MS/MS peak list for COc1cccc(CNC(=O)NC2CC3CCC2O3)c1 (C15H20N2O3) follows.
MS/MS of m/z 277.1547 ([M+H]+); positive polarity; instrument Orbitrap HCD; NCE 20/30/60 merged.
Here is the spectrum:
mz <- c(65.039, 67.054, 77.039, 78.047, 79.054, 91.054, 95.049, 96.081, 97.065, 105.045, 106.042, 114.091, 121.065, 138.091, 277.155)
intensity <- c(4, 3, 3, 3, 23, 45, 13, 3, 14, 2, 4, 77, 100, 4, 52)
